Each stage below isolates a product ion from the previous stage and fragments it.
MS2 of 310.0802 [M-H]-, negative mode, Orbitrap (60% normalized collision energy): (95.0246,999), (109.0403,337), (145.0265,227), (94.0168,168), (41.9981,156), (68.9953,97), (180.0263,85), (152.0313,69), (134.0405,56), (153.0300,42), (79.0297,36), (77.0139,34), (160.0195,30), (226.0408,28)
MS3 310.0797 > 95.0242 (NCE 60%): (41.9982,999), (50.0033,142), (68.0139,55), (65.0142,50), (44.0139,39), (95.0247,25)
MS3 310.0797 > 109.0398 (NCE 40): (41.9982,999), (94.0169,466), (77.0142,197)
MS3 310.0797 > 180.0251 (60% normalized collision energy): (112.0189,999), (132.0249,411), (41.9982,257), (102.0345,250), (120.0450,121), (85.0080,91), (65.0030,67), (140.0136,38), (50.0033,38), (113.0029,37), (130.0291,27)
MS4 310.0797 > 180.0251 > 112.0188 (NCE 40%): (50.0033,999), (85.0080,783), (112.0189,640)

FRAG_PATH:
C14H11F3N3O2- -(C10H8F3NO)-> C4H3N2O-
C14H11F3N3O2- -(C9H6F3NO)-> C5H5N2O-
formula	C14H12F3N3O2
name	2-METHOXY-N-{[2-(TRIFLUOROMETHYL)PHENYL]METHYL}PYRIMIDINE-5-CARBOXAMIDE
smiles	COc1ncc(C(=O)NCc2ccccc2C(F)(F)F)cn1
